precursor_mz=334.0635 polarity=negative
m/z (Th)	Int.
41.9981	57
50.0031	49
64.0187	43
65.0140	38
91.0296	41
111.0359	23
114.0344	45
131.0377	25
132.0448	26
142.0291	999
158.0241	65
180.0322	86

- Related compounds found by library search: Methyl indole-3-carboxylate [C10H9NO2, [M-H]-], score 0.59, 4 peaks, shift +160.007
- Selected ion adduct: [M-H]-
- Best-fit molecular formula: C15H11F2N3O4
- Assign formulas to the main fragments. 158.0241 C9H4NO2-, 142.0291 C9H4NO-, 114.0344 C8H4N-, 64.0187 C4H2N-, 41.9981 CNO-
- Diagnostic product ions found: 41.9981 = cyanate
- Elucidated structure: c1(C(F)F)c(C(=O)Nc2ccc3oc(C(=O)O)cc3c2)cnn1C
- Which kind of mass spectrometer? Orbitrap ID-X
- Which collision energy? NCE 60
